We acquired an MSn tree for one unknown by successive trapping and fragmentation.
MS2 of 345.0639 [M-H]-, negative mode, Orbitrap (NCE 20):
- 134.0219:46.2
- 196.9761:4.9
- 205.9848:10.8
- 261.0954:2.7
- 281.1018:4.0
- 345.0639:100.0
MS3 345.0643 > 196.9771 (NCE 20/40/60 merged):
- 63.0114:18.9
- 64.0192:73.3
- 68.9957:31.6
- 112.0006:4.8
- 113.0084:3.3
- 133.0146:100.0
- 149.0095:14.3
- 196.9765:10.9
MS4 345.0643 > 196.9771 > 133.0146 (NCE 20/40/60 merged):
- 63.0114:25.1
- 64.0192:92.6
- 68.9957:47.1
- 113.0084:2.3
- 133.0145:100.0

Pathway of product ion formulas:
C13H12F3N4O2S- -(C8H10N3)-> C5H2F3NO2S- -(O2S)-> C5H2F3N-
1. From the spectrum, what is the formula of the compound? C13H13F3N4O2S
2. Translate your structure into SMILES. O=S(=O)(Nc1cnc(CC2CC2)nc1)c1c[nH]c(C(F)(F)F)c1
